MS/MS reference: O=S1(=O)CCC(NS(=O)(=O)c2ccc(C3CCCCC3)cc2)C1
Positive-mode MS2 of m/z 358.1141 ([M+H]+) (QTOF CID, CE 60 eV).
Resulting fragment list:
high [30-100%] at m/z 91.0543.
mid [5-30%] at m/z 65.0389,77.0390,79.0547,81.0710,105.0697,115.0547,117.0693,129.0689.
low [0-5%] at m/z 93.0689,116.0623,119.0851,129.0719,159.1192.
Ion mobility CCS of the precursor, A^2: 187.8
